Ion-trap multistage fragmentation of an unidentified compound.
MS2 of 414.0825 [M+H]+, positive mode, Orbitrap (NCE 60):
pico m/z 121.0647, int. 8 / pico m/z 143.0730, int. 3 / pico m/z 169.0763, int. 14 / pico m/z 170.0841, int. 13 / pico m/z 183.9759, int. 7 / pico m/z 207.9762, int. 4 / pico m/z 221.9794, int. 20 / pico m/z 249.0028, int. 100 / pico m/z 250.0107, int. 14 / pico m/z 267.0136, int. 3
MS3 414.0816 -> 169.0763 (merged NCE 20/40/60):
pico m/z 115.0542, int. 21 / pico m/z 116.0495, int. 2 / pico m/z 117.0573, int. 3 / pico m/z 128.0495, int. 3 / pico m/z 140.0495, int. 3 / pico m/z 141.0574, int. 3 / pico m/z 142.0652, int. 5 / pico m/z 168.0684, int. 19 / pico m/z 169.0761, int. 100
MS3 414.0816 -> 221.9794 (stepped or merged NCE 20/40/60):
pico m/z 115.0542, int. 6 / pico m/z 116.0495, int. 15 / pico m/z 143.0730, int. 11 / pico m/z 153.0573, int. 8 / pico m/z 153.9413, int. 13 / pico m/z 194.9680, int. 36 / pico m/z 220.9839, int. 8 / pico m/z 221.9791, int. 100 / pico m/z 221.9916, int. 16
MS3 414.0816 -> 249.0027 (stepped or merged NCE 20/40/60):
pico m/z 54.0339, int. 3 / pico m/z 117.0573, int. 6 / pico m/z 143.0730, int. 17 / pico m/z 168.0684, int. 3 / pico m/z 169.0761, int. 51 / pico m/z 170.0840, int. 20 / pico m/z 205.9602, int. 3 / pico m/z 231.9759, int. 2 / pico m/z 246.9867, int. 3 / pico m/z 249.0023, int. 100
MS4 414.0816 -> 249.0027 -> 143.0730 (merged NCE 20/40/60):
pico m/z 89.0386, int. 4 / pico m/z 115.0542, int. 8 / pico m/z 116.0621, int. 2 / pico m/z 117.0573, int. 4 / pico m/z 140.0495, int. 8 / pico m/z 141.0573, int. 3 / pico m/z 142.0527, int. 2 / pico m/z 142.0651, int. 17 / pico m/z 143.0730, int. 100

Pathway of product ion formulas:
C20H21BrN3O2+ -(C9H12BrNO2)-> C11H9N2+
C20H21BrN3O2+ -(C11H14NO2)-> C9H7BrN2+
C20H21BrN3O2+ -(C9H11NO2)-> C11H10BrN2+ -(CHBrN)-> C10H9N+
1. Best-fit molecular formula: C20H20BrN3O2
2. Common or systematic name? (Rac)-NMDAR antagonist 1
3. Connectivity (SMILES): O=C(NCCc1ccc(O)cc1)C1CCC2=Nc3ccc(Br)cc3CN21
